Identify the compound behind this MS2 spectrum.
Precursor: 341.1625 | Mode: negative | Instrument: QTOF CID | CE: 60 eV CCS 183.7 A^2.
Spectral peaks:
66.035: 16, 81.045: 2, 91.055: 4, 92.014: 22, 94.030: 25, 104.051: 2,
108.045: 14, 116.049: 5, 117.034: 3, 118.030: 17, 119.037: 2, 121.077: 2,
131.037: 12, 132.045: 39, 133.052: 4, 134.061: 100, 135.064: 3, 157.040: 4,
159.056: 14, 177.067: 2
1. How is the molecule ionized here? [M-H]-
2. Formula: C18H22N4O3
3. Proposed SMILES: Cn1cc(C2OCCC2CNC(=O)c2ccc(C3CC3)nc2O)cn1
